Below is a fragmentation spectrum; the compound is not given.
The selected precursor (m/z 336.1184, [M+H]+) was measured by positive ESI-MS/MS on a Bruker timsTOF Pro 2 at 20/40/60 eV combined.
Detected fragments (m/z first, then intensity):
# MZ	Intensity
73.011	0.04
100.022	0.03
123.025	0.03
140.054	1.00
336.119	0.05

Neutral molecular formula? C16H18FN3O2S. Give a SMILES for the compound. Cc1cnc(C(C)(C)NC(=O)CNC(=O)c2cccc(F)c2)s1.
